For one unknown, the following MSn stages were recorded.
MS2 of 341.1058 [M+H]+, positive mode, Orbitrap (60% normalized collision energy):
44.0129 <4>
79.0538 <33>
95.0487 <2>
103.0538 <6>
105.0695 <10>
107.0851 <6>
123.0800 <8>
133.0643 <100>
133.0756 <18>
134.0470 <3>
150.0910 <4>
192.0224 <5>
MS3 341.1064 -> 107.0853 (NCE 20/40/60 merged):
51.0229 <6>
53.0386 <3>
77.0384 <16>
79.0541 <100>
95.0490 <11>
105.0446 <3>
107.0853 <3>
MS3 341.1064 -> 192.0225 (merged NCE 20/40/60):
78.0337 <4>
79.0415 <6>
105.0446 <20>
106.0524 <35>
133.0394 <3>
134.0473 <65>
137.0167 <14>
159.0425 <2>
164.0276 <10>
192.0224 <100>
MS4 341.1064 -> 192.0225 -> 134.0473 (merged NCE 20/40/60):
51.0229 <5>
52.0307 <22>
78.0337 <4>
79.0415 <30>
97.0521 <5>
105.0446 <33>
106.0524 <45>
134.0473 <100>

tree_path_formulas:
C17H17N4O2S+ -(C9H6N4O2S)-> C8H11+
C17H17N4O2S+ -(C9H11NO)-> C8H6N3OS+ -(CNS)-> C7H6N2O+
formula	C17H16N4O2S
name	4-ethyl-N-[(2-oxo-2,3-dihydro-1H-benzimidazol-5-yl)carbamothioyl]benzamide
smiles	CCc1ccc(C(=O)NC(=S)Nc2ccc3[nH]c(=O)[nH]c3c2)cc1
